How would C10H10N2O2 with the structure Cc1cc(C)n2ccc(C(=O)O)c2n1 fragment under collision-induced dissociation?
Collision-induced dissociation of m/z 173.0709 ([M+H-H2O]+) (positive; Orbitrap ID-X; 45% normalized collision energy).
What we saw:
77.038 / 0.16
91.054 / 0.33
95.049 / 0.21
104.049 / 0.38
105.045 / 0.54
117.045 / 0.17
117.057 / 0.16
118.065 / 0.37
128.049 / 0.15
135.055 / 0.15
145.076 / 0.47
173.071 / 1.00
